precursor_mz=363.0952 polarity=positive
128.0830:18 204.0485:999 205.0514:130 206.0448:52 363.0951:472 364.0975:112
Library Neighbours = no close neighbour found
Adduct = [M+H]+
Neutral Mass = 362.0871
Formula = C16H18N4O2S2
Precursor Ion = C16H19N4O2S2+
Fragments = 204.0485 C11H10NOS+
Smiles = c1(SCc2csc(-c3cccc(OC)c3)n2)nncn1CCOC
Instrument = Bruker timsTOF Pro 2
Collision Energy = 20 eV
Ccs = 183.4
